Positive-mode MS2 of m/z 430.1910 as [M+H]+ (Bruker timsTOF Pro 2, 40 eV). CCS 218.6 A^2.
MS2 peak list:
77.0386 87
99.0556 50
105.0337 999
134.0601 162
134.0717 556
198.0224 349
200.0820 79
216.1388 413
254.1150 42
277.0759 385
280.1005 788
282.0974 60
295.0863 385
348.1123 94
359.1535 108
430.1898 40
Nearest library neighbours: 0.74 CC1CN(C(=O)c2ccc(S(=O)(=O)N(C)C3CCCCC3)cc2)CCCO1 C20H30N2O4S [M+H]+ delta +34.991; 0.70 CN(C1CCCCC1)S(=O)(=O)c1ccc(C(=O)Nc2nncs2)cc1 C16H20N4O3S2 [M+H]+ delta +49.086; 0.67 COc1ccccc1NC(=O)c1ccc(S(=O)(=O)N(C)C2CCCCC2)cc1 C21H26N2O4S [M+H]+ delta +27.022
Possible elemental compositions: C21H27N5O3S (+0.6 ppm), C16H31NO12 (-2.1 ppm), C18H37ClNO4PS (-7.5 ppm), C20H26F3N3O4 (-8.9 ppm); 134 CHNOPSFCl formulas within 10 ppm
Which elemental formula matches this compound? C21H27N5O3S
Indicative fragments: 105.0337 = benzoyl, 77.0386 = phenyl
Top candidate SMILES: Cc1cc(NC(=O)c2ccc(S(=O)(=O)N(C)C3CCCCC3)cc2)n(CCC#N)n1
